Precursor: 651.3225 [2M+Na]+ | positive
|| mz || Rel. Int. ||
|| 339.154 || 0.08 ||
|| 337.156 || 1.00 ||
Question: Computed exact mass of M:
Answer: 314.1664
Question: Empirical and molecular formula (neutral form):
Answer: C15H26N2O3S
Question: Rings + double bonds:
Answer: 4
Question: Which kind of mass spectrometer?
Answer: Bruker timsTOF Pro 2
Question: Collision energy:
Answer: 40 eV
Question: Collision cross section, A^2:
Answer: 256.4
